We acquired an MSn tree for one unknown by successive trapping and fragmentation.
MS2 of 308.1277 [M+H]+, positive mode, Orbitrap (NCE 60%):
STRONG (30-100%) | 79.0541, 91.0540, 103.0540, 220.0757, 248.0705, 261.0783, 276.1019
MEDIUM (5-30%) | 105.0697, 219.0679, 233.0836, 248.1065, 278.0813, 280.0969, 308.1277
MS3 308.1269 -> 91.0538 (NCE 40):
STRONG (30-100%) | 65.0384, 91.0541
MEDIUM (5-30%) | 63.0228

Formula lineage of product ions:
C19H18NO3+ -(C12H11NO3)-> C7H7+
Q: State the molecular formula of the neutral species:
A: C19H17NO3
Q: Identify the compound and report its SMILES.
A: CCc1ccc(-n2cc(C(=O)OC)c3ccccc3c2=O)cc1
